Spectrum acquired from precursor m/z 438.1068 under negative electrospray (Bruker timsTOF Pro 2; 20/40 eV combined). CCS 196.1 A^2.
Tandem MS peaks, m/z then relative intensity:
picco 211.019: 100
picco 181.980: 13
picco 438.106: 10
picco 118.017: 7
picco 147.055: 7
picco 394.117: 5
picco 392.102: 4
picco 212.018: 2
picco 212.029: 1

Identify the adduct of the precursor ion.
[M+HCOO]-
Mass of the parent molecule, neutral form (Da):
393.1107
Suggest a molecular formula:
C16H19N5O5S
Substructures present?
alcohol, sulfonamide, pyridine, pyrrolidine
Best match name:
(3S,5R)-5-(3-ethyl-1,2,4-oxadiazol-5-yl)-1-({3-ethyl-[1,2]oxazolo[5,4-b]pyridin-5-yl}sulfonyl)pyrrolidin-3-ol
Proposed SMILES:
o1nc(CC)c2cc(S(=O)(=O)N3CC(O)CC3c3nc(CC)no3)cnc12
